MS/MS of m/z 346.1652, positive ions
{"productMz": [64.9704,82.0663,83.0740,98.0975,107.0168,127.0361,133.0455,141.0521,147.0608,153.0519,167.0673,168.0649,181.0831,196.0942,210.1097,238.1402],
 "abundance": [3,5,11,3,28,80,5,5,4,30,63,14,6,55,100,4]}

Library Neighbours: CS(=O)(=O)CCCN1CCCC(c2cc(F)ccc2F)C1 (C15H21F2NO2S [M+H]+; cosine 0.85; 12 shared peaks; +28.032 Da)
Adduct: [M+H]+
Formula: C17H25F2NO2S
Groups: sulfone, tertiary amine, benzene ring, piperidine, aryl fluoride
Smiles: CC(C)S(=O)(=O)CCCN1CCCC(c2cc(F)ccc2F)C1
Instrument: Bruker timsTOF Pro 2
Collision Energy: 60 eV
Ccs: 178.4
